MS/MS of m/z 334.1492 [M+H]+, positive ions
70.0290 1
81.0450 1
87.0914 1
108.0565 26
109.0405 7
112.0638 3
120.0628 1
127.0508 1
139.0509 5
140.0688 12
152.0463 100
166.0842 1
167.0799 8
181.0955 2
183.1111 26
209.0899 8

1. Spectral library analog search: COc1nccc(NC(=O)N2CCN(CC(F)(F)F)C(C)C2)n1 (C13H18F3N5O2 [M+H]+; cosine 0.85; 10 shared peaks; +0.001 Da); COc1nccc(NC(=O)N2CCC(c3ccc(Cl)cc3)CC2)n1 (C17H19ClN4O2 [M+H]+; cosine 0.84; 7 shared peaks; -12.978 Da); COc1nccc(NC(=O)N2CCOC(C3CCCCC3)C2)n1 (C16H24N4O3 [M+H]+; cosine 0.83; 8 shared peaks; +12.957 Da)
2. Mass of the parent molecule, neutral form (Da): 333.1413
3. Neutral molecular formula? C13H18F3N5O2
4. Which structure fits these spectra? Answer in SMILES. O=C(Nc1ccnc(OC)n1)N1CCN(C(C)C(F)(F)F)CC1
5. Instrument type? Bruker timsTOF Pro 2
6. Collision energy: 40 eV
7. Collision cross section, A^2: 179.0
